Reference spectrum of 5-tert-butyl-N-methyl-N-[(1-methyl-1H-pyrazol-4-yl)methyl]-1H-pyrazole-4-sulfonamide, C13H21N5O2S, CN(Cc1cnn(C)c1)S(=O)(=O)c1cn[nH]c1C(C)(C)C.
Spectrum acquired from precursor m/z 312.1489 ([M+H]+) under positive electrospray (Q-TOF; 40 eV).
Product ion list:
**High** 95.0607 [C5H7N2+], 124.0875 [C6H10N3+], 187.0543 [C7H11N2O2S+]
**Mid** 110.0715 [C5H8N3+], 127.0329 [C5H7N2S+], 139.0872, 189.0522, 218.0968 [C8H16N3O2S+]
CCS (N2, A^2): 177.0
